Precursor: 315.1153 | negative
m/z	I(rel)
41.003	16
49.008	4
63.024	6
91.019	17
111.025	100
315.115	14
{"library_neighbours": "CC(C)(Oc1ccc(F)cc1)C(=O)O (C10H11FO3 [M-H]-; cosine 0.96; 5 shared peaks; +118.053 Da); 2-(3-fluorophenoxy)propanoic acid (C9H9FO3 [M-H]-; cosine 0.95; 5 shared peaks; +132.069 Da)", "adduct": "[M-H]-", "formula": "C17H17FN2O3", "precursor_ion": "C17H16FN2O3-", "fragments": "111.025 C6H4FO-, 91.019 C6H3O-, 41.003 C2HO-", "groups": "carboxylic acid; benzene ring; pyridine; piperidine; aryl fluoride", "smiles": "c1cc(C(=O)O)cnc1N1CCC(Oc2ccc(F)cc2)CC1", "name": "6-[4-(4-fluorophenoxy)piperidin-1-yl]pyridine-3-carboxylic acid", "instrument": "Orbitrap ID-X, MSn scans merged into one pseudo-MS2", "collision_energy": "merged NCE 20/30/40/60"}
